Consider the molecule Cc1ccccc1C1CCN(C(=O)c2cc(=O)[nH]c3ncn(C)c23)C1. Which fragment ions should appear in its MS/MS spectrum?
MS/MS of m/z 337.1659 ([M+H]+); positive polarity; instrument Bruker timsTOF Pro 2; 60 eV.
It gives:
big peaks (above 30% of base peak): 132.0569; 148.0514; 149.0592. mid-size peaks (5-30%): 105.0698; 107.0236; 120.0570; 121.0641; 150.0650.
Collision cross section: 180.5
